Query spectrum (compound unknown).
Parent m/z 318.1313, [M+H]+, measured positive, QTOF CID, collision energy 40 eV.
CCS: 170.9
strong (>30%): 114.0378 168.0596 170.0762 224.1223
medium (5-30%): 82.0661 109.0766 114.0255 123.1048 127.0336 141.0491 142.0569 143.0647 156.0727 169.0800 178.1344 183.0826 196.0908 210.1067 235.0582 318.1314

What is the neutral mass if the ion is [M+H]+? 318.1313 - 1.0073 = 317.1240 Da.
Accurate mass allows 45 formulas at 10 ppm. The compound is C13H23N3O2S2 (+2.7 ppm, 4 rings plus double bonds).
MS2 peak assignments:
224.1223 C11H18N3S+, loss of C2H6O2S
170.0762 C7H12N3S+, loss of C6H12O2S
168.0596 C7H10N3S+, loss of C6H14O2S
141.0491 C6H9N2S+, loss of C7H15NO2S
114.0378 C5H8NS+, loss of C8H16N2O2S
Give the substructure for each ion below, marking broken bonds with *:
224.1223 *C1CCN(c2nc(C(C)(C)C)ns2)CC1
141.0491 *c1nc(C(C)(C)C)ns1
Candidate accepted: CCS(=O)(=O)C1CCN(c2nc(C(C)(C)C)ns2)CC1, C13H23N3O2S2.
